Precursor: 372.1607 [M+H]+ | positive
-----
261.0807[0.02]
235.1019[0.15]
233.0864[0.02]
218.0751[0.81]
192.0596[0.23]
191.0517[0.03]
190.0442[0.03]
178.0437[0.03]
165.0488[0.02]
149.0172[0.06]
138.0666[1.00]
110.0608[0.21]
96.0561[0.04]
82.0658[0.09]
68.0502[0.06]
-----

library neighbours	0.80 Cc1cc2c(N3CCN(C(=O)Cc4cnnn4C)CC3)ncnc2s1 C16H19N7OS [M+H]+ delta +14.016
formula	C17H21N7OS
smiles	c1c(C)sc2ncnc(N3CCN(C(=O)CCc4cn(C)nn4)CC3)c12
instrument	Bruker timsTOF Pro 2
collision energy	40 eV
ccs	177.0
